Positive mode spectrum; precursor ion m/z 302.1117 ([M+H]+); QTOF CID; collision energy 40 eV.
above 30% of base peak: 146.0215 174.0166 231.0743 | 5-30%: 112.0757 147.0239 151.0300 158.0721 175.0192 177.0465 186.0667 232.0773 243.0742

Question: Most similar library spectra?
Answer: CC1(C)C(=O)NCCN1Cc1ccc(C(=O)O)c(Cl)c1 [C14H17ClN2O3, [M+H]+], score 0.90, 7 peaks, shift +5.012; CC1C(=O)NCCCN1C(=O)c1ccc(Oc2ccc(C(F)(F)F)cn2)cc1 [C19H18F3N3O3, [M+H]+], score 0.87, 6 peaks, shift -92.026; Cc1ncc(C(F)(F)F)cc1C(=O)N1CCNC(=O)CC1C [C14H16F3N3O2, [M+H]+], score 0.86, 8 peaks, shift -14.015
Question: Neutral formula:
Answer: C13H14F3N3O2
Question: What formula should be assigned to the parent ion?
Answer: C13H15F3N3O2+
Question: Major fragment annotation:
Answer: 243.0742 C11H10F3N2O+, 231.0743 C10H10F3N2O+, 186.0667 C10H8N3O+, 174.0166 C7H3F3NO+, 146.0215 C6H3F3N+
Question: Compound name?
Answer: 1,3-dimethyl-4-[2-(trifluoromethyl)pyridine-3-carbonyl]piperazin-2-one
Question: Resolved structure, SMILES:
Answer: CC1C(=O)N(C)CCN1C(=O)c1cccnc1C(F)(F)F
